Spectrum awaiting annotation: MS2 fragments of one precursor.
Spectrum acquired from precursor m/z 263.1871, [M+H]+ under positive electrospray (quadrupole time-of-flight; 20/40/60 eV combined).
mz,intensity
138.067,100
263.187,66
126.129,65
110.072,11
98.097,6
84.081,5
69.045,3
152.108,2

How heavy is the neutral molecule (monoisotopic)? 262.1794
State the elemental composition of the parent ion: C14H23N4O+
Write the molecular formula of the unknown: C14H22N4O
What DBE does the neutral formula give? 6
Proposed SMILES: Cc1cc(NC(=O)N2CCC3(CCC3)CC2)nn1C
